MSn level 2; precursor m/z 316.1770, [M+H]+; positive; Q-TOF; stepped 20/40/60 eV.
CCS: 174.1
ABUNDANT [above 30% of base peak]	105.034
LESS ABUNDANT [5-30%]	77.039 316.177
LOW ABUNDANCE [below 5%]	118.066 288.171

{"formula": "C16H21N5O2", "smiles": "CN(Cc1nnn(CCC2CCCO2)n1)C(=O)c1ccccc1", "name": "N-methyl-N-({2-[2-(oxolan-2-yl)ethyl]-2H-1,2,3,4-tetrazol-5-yl}methyl)benzamide"}
